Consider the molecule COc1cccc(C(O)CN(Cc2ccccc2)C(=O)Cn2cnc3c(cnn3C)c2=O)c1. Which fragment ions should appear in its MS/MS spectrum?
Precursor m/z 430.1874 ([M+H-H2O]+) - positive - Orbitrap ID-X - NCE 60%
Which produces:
strong (>30%): 91.0538 [C7H7+] 133.0504 [C6H5N4+] 151.0610 [C6H7N4O+] 163.0610 [C7H7N4O+] 181.0716
weak (<5%): 65.0382 [C5H5+] 134.0344 [C6H4N3O+] 191.0559 [C8H7N4O2+]
